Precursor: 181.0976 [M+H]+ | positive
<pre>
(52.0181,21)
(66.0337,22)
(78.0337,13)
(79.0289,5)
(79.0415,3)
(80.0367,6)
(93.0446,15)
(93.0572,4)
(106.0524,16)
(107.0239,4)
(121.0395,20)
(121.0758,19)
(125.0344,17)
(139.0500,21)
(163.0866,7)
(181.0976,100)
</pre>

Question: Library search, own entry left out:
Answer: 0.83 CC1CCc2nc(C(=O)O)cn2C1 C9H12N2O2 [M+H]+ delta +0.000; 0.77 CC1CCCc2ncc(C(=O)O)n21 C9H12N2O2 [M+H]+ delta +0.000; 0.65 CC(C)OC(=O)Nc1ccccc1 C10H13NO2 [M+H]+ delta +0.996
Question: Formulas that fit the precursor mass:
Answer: C9H12N2O2 (+2.5 ppm), C6H13FN2O3 (-3.9 ppm)
Question: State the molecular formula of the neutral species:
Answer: C9H12N2O2
Question: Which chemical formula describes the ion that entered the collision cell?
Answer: C9H13N2O2+
Question: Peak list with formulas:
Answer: 163.0866 C9H11N2O+; 139.0500 C6H7N2O2+; 125.0344 C5H5N2O2+; 121.0758 C7H9N2+; 121.0395 C6H5N2O+; 106.0524 C6H6N2+; 93.0446 C5H5N2+; 78.0337 C5H4N+
Question: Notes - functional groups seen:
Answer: carboxylic acid; imidazole
Question: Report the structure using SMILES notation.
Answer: CC1CCCc2nc(C(=O)O)cn21
Question: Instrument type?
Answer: Orbitrap ID-X, MSn scans merged into one pseudo-MS2
Question: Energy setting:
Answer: stepped or merged NCE 20/40/60
